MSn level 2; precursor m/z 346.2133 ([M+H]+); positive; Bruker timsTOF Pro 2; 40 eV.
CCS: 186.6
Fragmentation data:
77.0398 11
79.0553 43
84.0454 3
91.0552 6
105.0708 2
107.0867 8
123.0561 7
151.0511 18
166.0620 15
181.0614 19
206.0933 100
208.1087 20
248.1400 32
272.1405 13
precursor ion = C19H28N3O3+
formula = C19H27N3O3
rdbe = 8
groups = amide, methoxy
smiles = C(COC)n1nc(C(=O)N(CC2CC3C=CC2C3)C(C)C)ccc1=O
